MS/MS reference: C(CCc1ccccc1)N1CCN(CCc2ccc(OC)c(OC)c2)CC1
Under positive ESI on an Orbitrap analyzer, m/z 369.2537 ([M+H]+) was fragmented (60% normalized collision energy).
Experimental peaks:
**TALL, 30-100%** 70.0649 [C4H8N+]	150.0675 [C9H10O2+]	165.0911 [C10H13O2+]
**MEDIUM, 5-30%** 79.0540 [C6H7+]	91.0541 [C7H7+]	103.0541 [C8H7+]	105.0698 [C8H9+]	133.0648 [C9H9O+]	134.0726 [C9H10O+]	135.0440 [C8H7O2+]	135.0804 [C9H11O+]	217.1706 [C14H21N2+]
